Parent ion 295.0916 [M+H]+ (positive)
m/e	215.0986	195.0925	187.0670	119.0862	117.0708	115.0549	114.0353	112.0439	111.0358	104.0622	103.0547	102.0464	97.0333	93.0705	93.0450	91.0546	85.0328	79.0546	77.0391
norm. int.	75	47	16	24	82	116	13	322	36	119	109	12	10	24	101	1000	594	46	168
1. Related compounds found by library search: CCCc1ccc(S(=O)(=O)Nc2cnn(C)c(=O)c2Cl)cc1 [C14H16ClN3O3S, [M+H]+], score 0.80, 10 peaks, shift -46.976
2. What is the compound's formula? C14H15FN2O2S
3. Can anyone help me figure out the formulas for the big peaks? 111.0358 C5H4FN2+; 104.0622 C8H8+; 103.0547 C8H7+; 93.0450 C5H5N2+; 91.0546 C7H7+; 79.0546 C6H7+; 77.0391 C6H5+
4. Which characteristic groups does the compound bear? sulfonamide; benzene ring; pyridine; aryl fluoride
5. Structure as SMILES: CC(C)c1cccc(S(=O)(=O)Nc2ccncc2F)c1
6. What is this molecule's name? N-(3-fluoropyridin-4-yl)-3-(propan-2-yl)benzene-1-sulfonamide
7. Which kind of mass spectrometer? Bruker timsTOF Pro 2
8. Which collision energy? 60 eV
9. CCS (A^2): 171.3
